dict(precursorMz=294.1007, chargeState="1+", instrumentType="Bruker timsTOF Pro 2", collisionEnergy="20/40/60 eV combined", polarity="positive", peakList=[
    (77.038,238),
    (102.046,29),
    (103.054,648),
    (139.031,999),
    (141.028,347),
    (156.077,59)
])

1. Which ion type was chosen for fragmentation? [M+H]+
2. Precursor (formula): C14H17ClN3O2+
3. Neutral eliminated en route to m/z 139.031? C6H9N3O2
4. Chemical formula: C14H16ClN3O2
5. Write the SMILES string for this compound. Cc1noc(CCC(=O)NC(C)c2ccc(Cl)cc2)n1
6. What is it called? N-[(1R)-1-(4-chlorophenyl)ethyl]-3-(3-methyl-1,2,4-oxadiazol-5-yl)propanamide
